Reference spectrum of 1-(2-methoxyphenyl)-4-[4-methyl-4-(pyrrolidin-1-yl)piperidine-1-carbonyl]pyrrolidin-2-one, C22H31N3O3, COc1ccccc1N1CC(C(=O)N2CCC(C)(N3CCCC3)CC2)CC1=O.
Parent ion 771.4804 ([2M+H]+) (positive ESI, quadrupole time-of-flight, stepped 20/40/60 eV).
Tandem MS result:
strong (>30%): 386.2450 [C22H32N3O3+]
medium (5-30%): 136.0761 [C8H10NO+] 315.1720 [C18H23N2O3+]
weak (<5%): 84.0810 [C5H10N+] 180.1028 [C10H14NO2+] 771.4815
